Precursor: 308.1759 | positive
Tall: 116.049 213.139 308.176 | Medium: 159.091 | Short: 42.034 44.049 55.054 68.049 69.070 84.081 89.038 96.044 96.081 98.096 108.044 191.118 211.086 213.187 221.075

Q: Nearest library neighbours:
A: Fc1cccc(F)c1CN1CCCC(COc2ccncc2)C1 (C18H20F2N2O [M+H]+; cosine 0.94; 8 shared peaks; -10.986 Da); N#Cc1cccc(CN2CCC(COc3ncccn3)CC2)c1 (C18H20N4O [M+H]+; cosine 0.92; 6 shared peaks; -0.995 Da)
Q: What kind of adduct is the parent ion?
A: [M+H]+
Q: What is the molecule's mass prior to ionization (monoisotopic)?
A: 307.1685
Q: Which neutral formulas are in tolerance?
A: C19H21N3O (+0.5 ppm), C11H22F5N3O (+1.0 ppm), C16H22FN3O2 (-3.2 ppm), C14H21F4N3 (+4.8 ppm), C17H26NO2P (-4.9 ppm); 8 CHNOPSFCl formulas within 5 ppm
Q: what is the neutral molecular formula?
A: C19H21N3O
Q: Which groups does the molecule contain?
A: tertiary amine; nitrile; benzene ring; pyridine; piperidine
Q: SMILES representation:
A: N#Cc1ccc(CN2CCCC(COc3ccncc3)C2)cc1
Q: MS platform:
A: Orbitrap ID-X
Q: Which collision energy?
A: NCE 20/30/60 merged
